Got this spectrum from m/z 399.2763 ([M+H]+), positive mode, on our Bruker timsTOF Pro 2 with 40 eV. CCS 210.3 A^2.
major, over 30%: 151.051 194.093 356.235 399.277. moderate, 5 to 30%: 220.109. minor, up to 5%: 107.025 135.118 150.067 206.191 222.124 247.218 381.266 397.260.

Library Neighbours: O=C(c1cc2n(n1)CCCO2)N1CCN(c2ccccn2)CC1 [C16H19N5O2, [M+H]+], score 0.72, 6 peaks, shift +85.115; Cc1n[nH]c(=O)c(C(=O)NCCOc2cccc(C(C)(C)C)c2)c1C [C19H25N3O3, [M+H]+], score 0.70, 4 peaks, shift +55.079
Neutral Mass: 398.2682
Candidate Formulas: C14H36FN8O2P (+1.8 ppm), C23H34N4O2 (+2.1 ppm), C18H32F2N8 (-7.0 ppm); 39 CHNOPSFCl formulas within 10 ppm
Formula: C23H34N4O2
Fragments: 356.235 C21H30N3O2+; 194.093 C9H12N3O2+; 151.051 C7H7N2O2+
Smiles: O=C(c1cn2c(n1)COCC2)N1CCN(CCC23CC4CC(CC(C4)C2)C3)CC1
